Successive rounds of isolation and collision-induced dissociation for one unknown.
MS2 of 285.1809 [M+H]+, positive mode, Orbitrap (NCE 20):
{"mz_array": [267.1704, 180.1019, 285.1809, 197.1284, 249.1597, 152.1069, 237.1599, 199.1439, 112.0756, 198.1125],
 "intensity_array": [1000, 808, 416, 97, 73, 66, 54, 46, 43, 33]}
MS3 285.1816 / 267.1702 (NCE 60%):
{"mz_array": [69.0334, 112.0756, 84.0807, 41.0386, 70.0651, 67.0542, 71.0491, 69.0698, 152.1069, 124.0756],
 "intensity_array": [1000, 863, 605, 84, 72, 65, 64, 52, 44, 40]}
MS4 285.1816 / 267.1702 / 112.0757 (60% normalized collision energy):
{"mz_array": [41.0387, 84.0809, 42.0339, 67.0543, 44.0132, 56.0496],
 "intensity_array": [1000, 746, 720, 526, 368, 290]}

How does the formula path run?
C14H25N2O4+, minus H2O gives C14H23N2O3+, minus C8H13NO2 gives C6H10NO+
Which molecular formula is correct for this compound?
C14H24N2O4
Q: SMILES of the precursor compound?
CC(O)(CO)CNC(=O)C1CCCN(C(=O)C2CC2)C1
